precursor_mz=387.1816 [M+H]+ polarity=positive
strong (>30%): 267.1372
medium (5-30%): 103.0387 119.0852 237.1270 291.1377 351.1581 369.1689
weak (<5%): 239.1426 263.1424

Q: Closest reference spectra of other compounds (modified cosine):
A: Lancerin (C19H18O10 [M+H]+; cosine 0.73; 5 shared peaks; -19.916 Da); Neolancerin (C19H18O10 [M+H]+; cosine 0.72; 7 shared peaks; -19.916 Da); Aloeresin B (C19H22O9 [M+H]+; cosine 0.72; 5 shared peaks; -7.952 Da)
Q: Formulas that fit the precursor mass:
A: C17H27ClF4N2O (-1.2 ppm), C16H28F2O8 (-2.3 ppm), C18H23ClN8 (+2.3 ppm), C22H26O6 (+3.6 ppm); 49 CHNOPSFCl formulas within 5 ppm
Q: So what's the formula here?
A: C22H26O6
Q: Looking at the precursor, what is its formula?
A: C22H27O6+
Q: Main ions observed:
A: 351.1581 C22H23O4+; 267.1372 C18H19O2+; 119.0852 C9H11+
Q: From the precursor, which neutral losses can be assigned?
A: H4O2 (two waters) to 351.1581
Q: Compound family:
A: Isocoumarans
Q: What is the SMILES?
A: CCc1ccc(Cc2ccc3c(c2)C2(OC3)OC(CO)C(O)C(O)C2O)cc1
Q: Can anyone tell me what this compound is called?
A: Tofogliflozin
Q: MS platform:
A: Orbitrap ID-X
Q: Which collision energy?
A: NCE 15
